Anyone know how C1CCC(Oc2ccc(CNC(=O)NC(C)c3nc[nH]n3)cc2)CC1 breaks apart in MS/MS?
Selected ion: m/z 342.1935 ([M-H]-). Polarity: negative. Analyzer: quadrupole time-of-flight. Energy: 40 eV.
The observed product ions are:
DOMINANT (>30%): m/z 111.068
INTERMEDIATE (5-30%): m/z 94.042 68.026
